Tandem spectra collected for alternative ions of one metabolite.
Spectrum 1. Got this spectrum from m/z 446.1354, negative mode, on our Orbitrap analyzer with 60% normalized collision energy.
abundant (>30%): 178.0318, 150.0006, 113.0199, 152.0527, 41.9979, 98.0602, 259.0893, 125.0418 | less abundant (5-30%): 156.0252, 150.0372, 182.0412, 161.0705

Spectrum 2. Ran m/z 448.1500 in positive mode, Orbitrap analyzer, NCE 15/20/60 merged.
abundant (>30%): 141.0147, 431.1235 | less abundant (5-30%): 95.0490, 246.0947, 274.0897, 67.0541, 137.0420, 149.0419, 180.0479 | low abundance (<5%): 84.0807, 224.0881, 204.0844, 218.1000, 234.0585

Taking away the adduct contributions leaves 447.1427 from 446.1354 as [M-H]-; 447.1427 from 448.1500 as [M+H]+.
1. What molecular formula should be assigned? C22H23F2N3O3S
2. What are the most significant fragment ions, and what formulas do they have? from the [M-H]- precursor, 41.9979 CNO-
3. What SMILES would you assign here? NC(=O)c1c(NC(=O)C2CCCN(C(=O)c3cc(F)cc(F)c3)C2)sc2c1CCCC2
4. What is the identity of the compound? N-(3-carbamoyl-4,5,6,7-tetrahydro-1-benzothiophen-2-yl)-1-(3,5-difluorobenzoyl)piperidine-3-carboxamide
